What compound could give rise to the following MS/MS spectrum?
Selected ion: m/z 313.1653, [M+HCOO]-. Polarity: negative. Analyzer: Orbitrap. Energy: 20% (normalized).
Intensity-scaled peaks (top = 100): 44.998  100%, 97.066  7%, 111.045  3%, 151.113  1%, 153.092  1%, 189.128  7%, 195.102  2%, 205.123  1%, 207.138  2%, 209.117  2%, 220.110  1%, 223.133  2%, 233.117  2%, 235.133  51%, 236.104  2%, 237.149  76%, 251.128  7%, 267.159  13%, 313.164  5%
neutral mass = 268.1675
precursor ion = C16H25O6-
neutral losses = CH2O2 (formic acid from the adduct) to 267.159
formula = C15H24O4
groups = ketone; alcohol
name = Ustusol a
smiles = CC1=CC(=O)C2C(C)(C)C(O)CCC2(C)C1(O)CO
